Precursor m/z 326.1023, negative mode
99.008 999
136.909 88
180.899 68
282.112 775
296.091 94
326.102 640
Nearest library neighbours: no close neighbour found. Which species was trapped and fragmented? [M-H]-. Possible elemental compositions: C13H18ClN5O3 (-0.7 ppm), C18H17NO5 (-3.4 ppm), C12H22ClNO7 (+3.4 ppm); 29 CHNOPSFCl formulas within 5 ppm. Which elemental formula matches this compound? C18H17NO5. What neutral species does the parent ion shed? CH2O (formaldehyde) to 296.091; CO2 (carbon dioxide) to 282.112. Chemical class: Benzene and substituted derivatives / Diphenylethers. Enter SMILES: COc1ccccc1Oc1ccc(N2CC(C(=O)O)CC2=O)cc1. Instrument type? Orbitrap ID-X. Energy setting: NCE 20.
